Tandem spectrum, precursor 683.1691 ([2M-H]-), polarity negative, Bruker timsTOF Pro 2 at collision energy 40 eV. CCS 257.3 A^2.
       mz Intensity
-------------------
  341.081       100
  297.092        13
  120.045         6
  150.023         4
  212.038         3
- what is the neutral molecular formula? C14H18N2O6S
- Determine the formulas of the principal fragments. 341.081 C14H17N2O6S-; 150.023 C4H8NO3S-; 120.045 C7H6NO-
- What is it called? 4-{[2-(morpholine-4-sulfonyl)ethyl]carbamoyl}benzoic acid
- Molecular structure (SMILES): O=C(O)c1ccc(C(=O)NCCS(=O)(=O)N2CCOCC2)cc1
